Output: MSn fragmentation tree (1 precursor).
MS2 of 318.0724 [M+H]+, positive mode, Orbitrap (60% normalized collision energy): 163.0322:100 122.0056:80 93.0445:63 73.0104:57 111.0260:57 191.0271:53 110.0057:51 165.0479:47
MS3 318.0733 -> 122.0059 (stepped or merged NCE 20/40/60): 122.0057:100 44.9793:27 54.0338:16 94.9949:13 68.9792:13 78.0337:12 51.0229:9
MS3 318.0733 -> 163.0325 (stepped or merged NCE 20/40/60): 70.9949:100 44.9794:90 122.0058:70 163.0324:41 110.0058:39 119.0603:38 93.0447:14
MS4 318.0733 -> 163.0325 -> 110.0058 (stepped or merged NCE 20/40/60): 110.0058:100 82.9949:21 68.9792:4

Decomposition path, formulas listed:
C15H16N3OS2+ -(C7H9NOS)-> C8H7N2S+ -(C3H3N)-> C5H4NS+
formula: C15H15N3OS2
smiles: Cc1nc(-n2cccc2)sc1C(=O)NCCc1ccsc1
